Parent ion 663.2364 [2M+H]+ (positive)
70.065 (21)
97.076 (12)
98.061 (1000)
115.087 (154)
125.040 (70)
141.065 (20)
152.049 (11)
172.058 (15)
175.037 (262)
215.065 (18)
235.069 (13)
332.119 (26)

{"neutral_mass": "331.1144", "formula": "C14H16F3N3O3", "smiles": "CN1CC(NC(=O)NCc2ccc(OC(F)F)c(F)c2)CC1=O", "name": "1-{[4-(difluoromethoxy)-3-fluorophenyl]methyl}-3-[(3S)-1-methyl-5-oxopyrrolidin-3-yl]urea", "instrument": "Bruker timsTOF Pro 2", "collision_energy": "60 eV", "ccs": "226.7"}
